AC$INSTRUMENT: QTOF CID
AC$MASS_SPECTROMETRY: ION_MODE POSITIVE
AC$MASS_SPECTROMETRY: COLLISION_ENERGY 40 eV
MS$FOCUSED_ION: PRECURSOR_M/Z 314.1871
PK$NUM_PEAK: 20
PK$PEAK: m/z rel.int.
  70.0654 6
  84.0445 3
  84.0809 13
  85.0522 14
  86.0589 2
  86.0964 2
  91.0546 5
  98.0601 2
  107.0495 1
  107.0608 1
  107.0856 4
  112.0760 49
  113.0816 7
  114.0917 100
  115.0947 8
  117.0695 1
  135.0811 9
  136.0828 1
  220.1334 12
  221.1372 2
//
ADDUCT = [M+H]+
FORMULA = C18H23N3O2
GROUPS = tertiary amine, aniline nitrogen, benzene ring, pyridine, morpholine
SMILES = n1ccccc1NCc1ccccc1OCCN1CCOCC1
NAME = N-({2-[2-(morpholin-4-yl)ethoxy]phenyl}methyl)pyridin-2-amine
